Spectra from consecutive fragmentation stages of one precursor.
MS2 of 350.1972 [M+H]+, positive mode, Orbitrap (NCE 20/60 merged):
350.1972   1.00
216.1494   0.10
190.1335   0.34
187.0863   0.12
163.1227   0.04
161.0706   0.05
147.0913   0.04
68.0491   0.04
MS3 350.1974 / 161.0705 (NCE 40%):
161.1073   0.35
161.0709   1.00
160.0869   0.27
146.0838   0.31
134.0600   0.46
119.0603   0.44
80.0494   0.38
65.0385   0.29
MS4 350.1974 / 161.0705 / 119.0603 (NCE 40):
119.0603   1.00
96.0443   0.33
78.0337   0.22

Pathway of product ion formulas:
C20H24N5O+, minus C11H15N3 gives C9H9N2O+, minus C2H2O gives C7H7N2+
Best-fit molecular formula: C20H23N5O
Which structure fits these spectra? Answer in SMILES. n1c(N2CCN(c3cc(CC)nc(C4CC4)n3)CC2)oc2ccccc12
Proposed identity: 2-[4-(2-cyclopropyl-6-ethylpyrimidin-4-yl)piperazin-1-yl]-1,3-benzoxazole
